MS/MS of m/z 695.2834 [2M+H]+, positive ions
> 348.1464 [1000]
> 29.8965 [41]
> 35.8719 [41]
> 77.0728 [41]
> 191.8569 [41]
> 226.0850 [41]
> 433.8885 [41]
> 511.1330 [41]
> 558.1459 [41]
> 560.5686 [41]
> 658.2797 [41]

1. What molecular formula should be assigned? C19H17N5O2
2. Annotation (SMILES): NC(=O)c1cn(C2CN(C(=O)c3ccccc3-c3ccccc3)C2)nn1
3. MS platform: Bruker timsTOF Pro 2
4. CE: 20 eV
5. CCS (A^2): 256.1
